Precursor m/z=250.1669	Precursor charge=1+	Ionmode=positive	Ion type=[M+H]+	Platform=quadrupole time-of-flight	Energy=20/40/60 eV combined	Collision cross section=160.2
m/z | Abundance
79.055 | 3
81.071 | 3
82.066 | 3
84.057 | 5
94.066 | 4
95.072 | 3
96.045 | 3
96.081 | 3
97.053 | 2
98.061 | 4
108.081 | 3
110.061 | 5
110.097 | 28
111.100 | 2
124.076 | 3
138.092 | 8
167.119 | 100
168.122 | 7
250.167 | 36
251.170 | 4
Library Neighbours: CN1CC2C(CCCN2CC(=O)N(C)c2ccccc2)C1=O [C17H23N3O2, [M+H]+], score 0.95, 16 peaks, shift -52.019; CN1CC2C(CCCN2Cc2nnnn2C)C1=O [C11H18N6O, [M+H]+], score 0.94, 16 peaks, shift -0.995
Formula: C12H19N5O
Smiles: CN1CC2C(CCCN2Cc2cnnn2C)C1=O
